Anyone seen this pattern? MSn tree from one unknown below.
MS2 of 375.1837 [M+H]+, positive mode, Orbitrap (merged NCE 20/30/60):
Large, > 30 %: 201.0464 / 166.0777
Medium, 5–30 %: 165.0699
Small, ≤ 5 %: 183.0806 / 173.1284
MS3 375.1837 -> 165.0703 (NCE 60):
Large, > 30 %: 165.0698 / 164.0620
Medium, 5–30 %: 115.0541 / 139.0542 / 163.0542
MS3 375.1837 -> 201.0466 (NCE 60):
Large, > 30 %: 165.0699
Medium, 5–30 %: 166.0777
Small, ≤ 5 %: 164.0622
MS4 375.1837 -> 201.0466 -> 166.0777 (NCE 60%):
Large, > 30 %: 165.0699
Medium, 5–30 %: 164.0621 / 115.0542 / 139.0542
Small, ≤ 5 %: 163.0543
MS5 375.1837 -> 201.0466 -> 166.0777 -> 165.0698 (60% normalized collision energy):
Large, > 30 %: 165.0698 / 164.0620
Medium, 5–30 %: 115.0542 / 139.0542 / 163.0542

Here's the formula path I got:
C21H28ClN2O2+ -(C8H19ClN2O2)-> C13H9+
C21H28ClN2O2+ -(C8H18N2O2)-> C13H10Cl+ -(Cl)-> C13H10+ -(H)-> C13H9+
Q: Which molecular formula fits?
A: C21H27ClN2O2
Q: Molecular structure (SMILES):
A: OCCOCCN1CCN(C(c2ccccc2)c2ccc(Cl)cc2)CC1
Q: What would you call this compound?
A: hydroxyzine
